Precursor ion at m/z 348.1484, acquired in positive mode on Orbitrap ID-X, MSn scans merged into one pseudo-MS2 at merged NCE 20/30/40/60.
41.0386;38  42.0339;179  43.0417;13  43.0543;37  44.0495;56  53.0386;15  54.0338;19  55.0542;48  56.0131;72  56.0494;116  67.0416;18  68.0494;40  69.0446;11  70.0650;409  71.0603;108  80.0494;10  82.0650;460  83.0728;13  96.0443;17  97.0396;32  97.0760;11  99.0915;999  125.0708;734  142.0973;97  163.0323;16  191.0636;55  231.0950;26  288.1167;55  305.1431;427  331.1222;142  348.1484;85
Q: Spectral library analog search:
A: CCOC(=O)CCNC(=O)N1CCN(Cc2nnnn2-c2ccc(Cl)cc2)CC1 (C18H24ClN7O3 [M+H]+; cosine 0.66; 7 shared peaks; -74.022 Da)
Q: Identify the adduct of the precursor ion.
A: [M+H]+
Q: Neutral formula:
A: C16H21N5O2S
Q: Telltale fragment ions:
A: 70.0650 = pyrrolinium (proline/pyrrolidine immonium)
Q: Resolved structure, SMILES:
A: N#Cc1c(NC(=O)CN2CCC(NC(N)=O)C2)sc2c1CCCC2
Q: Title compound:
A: 2-[3-(carbamoylamino)pyrrolidin-1-yl]-N-(3-cyano-4,5,6,7-tetrahydro-1-benzothiophen-2-yl)acetamide
